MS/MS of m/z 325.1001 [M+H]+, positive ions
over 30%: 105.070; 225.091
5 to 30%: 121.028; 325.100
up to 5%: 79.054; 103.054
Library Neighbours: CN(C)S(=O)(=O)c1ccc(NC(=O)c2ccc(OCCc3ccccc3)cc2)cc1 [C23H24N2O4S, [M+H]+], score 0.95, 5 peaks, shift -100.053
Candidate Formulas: C16H18FO4P (+0.5 ppm), C18H16N2O2S (-1.3 ppm), C10H18ClFN6OS (-2.2 ppm), C18H13F5 (-2.8 ppm); 36 CHNOPSFCl formulas within 5 ppm
Formula: C18H16N2O2S
Rdbe: 12
Name: 4-(2-phenylethoxy)-N-(1,3-thiazol-2-yl)benzamide
Smiles: O=C(Nc1nccs1)c1ccc(OCCc2ccccc2)cc1
Instrument: Orbitrap ID-X
Collision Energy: NCE 20/30/60 merged
